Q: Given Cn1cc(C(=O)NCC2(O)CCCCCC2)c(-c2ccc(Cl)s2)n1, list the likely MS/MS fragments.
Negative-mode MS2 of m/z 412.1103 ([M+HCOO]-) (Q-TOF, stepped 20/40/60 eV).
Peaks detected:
(161.018 4%);
(202.008 5%);
(203.016 6%);
(218.039 5%);
(330.128 56%);
(366.104 100%);
(412.109 2%)
